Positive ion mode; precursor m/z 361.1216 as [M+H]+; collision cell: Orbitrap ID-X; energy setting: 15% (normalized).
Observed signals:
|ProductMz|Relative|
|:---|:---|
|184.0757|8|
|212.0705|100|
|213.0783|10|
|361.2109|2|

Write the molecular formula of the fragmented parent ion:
C18H21N2O4S+
State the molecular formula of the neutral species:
C18H20N2O4S
Annotation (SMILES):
COc1cc2c(cc1NS(=O)(=O)N1CCCCC1)oc1ccccc12
